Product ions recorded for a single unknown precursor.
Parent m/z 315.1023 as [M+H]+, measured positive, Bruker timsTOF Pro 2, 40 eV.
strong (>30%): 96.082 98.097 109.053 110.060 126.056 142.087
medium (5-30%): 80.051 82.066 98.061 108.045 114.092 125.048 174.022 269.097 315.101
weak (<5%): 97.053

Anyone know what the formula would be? C13H18N2O5S
Proposed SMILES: O=C(O)C1C(C)CCCN1S(=O)(=O)c1cncc(OC)c1
